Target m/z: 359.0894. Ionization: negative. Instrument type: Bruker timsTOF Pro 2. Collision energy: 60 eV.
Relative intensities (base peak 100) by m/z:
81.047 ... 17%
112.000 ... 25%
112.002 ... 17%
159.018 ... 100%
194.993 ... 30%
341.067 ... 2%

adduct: [M-H]-
neutral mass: 360.0965
formula: C15H16ClF3N4O
smiles: Cn1cc(C2OCCCC2Nc2ncc(C(F)(F)F)cc2Cl)cn1
